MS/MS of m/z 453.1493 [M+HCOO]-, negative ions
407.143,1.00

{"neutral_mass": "408.1508", "candidate_formulas": "C23H24N2O3S (+0.8 ppm), C18H19F3N6O2 (-2.6 ppm), C10H20F4N8O5 (+4.5 ppm); 84 CHNOPSFCl formulas within 5 ppm", "formula": "C23H24N2O3S", "precursor_ion": "C24H25N2O5S-", "neutral_losses": "CH2O2 (formic acid from the adduct) to 407.143", "smiles": "c1ccc2ccccc2c1C1CCN(C(=O)Nc2cccc(S(C)(=O)=O)c2)CC1", "instrument": "Orbitrap ID-X", "collision_energy": "NCE 20"}
